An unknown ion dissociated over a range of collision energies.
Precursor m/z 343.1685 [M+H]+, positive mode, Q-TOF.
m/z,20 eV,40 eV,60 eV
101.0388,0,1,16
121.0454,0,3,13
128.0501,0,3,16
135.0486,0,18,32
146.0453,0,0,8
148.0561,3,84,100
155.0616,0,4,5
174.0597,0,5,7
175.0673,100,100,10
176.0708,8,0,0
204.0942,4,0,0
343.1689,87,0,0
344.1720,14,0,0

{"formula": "C17H19FN6O", "smiles": "COC1CN(Cc2ccnn2-c2ccc(F)cc2)CC1c1c[nH]nn1"}
